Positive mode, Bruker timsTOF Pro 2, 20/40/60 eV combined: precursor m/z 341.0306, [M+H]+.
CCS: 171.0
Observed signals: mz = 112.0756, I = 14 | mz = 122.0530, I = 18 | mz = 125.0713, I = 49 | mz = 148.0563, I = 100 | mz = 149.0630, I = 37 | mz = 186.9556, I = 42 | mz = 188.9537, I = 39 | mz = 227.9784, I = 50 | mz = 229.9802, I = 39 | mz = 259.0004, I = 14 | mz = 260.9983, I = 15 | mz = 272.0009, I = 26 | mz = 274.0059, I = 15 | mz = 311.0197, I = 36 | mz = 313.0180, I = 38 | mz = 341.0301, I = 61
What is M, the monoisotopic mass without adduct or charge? 340.0223
Precursor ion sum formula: C14H15BrFN2O2+
Fragment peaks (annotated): 186.9556 C7H5BrF+; 148.0563 C9H7FN+; 125.0713 C6H9N2O+
m/z 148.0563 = C9H7FN+
What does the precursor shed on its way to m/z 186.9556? C7H10N2O2
State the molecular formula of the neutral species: C14H14BrFN2O2
Number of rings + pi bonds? 8
What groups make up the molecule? tertiary amine; benzene ring; morpholine; aryl fluoride; aryl bromide
SMILES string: Fc1ccc(C2CN(Cc3ccon3)CCO2)cc1Br
Title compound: 2-(3-bromo-4-fluorophenyl)-4-[(1,2-oxazol-3-yl)methyl]morpholine
